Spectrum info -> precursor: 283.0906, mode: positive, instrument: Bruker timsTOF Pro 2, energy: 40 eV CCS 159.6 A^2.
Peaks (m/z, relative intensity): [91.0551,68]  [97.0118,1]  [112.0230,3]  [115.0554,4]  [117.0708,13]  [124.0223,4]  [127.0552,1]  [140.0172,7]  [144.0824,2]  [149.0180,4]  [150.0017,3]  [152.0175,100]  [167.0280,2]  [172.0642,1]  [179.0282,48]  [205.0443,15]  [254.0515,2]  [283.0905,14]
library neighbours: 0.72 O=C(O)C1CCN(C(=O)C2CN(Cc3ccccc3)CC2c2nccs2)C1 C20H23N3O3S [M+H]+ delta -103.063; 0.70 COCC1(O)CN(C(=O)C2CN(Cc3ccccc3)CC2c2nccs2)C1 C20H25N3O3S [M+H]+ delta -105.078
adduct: [M+H]+
formula: C16H14N2OS
fragments: 205.0443 C10H9N2OS+, 179.0282 C8H7N2OS+, 149.0180 C7H5N2S+, 117.0708 C9H9+, 91.0551 C7H7+
rdbe: 11
smiles: Cc1cc2c(=O)[nH]c(C3CC3c3ccccc3)nc2s1
